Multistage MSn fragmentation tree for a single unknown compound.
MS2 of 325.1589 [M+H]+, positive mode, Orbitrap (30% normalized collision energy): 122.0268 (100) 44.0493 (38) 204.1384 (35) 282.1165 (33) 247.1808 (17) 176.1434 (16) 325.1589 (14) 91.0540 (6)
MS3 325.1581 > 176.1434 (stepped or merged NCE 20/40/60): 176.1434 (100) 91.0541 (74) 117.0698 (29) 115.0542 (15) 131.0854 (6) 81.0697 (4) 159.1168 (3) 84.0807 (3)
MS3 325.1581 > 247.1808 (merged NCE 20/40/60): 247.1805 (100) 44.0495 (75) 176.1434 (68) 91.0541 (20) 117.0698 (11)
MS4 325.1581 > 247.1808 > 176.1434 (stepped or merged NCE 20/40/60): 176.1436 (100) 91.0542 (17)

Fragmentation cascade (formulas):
C16H25N2O3S+ -(C4H7NO3S)-> C12H18N+
C16H25N2O3S+ -(CH2O2S)-> C15H23N2O+ -(C3H5NO)-> C12H18N+
formula	C16H24N2O3S
smiles	CN(CC(=O)N1CCCCC(c2ccccc2)C1)S(C)(=O)=O
